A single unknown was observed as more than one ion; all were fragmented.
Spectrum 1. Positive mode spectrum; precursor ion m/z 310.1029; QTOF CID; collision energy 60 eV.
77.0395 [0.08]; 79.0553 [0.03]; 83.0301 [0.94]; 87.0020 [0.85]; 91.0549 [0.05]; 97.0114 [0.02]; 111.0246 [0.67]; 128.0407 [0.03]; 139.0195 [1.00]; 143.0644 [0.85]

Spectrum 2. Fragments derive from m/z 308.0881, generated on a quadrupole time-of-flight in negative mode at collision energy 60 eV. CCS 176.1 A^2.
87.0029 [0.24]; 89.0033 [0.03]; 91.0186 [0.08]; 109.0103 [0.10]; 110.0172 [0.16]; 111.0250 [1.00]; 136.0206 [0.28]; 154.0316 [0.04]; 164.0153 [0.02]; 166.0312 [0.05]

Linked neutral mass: 309.0956 from 310.1029 as [M+H]+, 309.0954 from 308.0881 as [M-H]-
Formula	C14H16FN3O2S
Fragments	from the [M+H]+ precursor, 139.0195 C7H4FO2+; 128.0407 C5H8N2S+; 111.0246 C6H4FO+; 87.0020 C2H3N2S+; 83.0301 C5H4F+
Smiles	CC(C)(C)c1nnc(CNC(=O)c2cc(F)ccc2O)s1
